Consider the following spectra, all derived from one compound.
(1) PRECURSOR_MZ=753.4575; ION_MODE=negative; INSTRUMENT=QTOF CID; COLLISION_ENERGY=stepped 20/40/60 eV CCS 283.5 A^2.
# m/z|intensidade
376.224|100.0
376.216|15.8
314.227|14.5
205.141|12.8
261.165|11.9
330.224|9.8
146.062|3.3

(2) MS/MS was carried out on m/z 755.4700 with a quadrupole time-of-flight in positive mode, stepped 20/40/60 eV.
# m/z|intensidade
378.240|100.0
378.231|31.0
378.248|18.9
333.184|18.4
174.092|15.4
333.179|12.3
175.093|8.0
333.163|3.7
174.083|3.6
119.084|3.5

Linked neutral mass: 377.2324 from 753.4575 as [2M-H]-; 377.2314 from 755.4700 as [2M+H]+
Formula: C20H31N3O4
Fragments: from the [2M-H]- precursor, 376.224 C20H30N3O4-, 146.062 C9H8NO-
Smiles: OC(=O)CN(CCN(C)C)C(=O)c1ccc(CN2CC(C)OC(C)C2)cc1
